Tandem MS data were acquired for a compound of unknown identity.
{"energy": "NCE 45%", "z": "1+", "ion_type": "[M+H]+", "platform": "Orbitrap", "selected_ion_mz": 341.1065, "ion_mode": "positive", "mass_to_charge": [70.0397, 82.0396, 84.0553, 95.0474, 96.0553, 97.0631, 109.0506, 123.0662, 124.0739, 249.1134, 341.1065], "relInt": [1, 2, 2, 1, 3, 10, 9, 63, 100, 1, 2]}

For [M+H]+ the neutral molecule weighs 341.1065 - 1.0073 = 340.0992.
43 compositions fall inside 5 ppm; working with C17H16N4O2S (-0.5 ppm; RDBE 12).
The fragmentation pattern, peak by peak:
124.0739 C5H8N4+, loss of C12H9O2S
123.0662 C5H7N4+, loss of C12H10O2S
109.0506 C4H5N4+, loss of C13H12O2S
97.0631 C4H7N3+, loss of C13H10NO2S
96.0553 C4H6N3+, loss of C13H11NO2S
Explained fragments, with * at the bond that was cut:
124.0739 *N1CCCn2ncnc21
123.0662 *N1CCCn2ncnc21
97.0631 *CCn1ncnc1*
96.0553 *CCn1ncnc1*
The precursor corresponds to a C17H16N4O2S species with structure O=S(=O)(c1cccc(-c2ccccc2)c1)N1CCCn2ncnc21.
